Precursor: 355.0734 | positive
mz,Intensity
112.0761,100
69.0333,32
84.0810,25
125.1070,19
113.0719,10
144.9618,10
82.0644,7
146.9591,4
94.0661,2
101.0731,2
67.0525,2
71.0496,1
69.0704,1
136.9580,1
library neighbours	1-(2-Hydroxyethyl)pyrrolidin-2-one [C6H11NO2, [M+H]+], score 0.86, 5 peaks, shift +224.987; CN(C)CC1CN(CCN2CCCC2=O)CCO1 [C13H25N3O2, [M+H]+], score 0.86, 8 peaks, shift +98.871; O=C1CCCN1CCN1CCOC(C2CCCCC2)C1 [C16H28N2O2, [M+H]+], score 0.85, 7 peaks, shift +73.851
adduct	[M+H]+
neutral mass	354.0650
formula	C15H16Cl2N4O2
precursor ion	C15H17Cl2N4O2+
fragments	125.1070 C7H13N2+; 113.0719 C5H9N2O+; 112.0761 C6H10NO+; 84.0810 C5H10N+; 69.0333 C4H5O+
groups	lactam; benzene ring; aryl chloride
smiles	CN(CCN1CCCC1=O)c1nc(-c2cc(Cl)cc(Cl)c2)no1
name	1-(2-{[3-(3,5-dichlorophenyl)-1,2,4-oxadiazol-5-yl](methyl)amino}ethyl)pyrrolidin-2-one
instrument	Bruker timsTOF Pro 2
collision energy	60 eV
ccs	178.9
